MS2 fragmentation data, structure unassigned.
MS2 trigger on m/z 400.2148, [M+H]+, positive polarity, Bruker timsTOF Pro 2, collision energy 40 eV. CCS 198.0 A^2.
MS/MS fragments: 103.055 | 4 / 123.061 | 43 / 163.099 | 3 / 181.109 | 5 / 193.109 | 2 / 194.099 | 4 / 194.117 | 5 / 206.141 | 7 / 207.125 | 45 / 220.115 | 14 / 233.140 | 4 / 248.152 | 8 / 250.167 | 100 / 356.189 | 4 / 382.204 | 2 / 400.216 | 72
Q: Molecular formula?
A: C21H26FN5O2
Q: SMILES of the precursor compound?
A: CC(C(=O)N1CCN(c2cc(N3CCOCC3)ncn2)CC1)c1ccccc1F
